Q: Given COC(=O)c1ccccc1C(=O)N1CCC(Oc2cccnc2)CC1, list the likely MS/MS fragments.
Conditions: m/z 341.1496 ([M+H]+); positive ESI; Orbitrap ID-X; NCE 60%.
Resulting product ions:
{"x": [95.049, 96.044, 133.028, 135.044, 160.039, 163.039],
 "rel_int": [3, 22, 14, 11, 8, 100],
 "assignment": ["C6H7O+", "C5H6NO+", "C8H5O2+", "C8H7O2+", "C9H6NO2+", "C9H7O3+"]}
